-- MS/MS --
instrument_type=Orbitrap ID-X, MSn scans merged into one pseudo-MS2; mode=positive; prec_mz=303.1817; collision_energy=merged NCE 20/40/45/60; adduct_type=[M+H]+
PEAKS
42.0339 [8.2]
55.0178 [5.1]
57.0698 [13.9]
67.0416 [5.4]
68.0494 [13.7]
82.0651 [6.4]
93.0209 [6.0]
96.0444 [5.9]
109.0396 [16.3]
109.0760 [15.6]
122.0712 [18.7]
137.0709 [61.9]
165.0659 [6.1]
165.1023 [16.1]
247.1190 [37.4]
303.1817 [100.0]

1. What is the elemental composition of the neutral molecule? C16H22N4O2
2. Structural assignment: n1cc(N(C)C(=O)c2cc(C(C)(C)C)nn2C)ccc1OC
